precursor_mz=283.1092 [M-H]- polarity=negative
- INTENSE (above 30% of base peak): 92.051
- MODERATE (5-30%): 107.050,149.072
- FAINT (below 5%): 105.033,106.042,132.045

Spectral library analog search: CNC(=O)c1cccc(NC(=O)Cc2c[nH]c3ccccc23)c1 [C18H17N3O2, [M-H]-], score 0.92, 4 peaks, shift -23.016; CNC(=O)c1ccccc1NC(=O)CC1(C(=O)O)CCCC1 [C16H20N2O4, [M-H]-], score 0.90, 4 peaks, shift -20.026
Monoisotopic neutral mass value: 284.1161
Deduce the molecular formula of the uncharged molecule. C16H16N2O3
Which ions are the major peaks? 149.072 C8H9N2O-, 107.050 C7H7O-, 92.051 C6H6N-
Which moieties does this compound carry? amide, phenol, benzene ring
What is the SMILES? CNC(=O)c1cccc(NC(=O)c2cc(C)ccc2O)c1
Instrument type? Bruker timsTOF Pro 2
Energy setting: 60 eV
Collision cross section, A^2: 171.6
